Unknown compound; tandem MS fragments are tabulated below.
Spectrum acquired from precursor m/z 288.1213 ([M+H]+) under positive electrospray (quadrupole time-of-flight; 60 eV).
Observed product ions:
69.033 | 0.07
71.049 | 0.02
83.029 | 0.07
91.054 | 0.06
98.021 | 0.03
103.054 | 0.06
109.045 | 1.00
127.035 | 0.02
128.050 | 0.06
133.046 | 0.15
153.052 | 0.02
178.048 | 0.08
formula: C14H16F3NO2
smiles: O=C(NC(Cc1ccccc1)C(F)(F)F)C1CCOC1
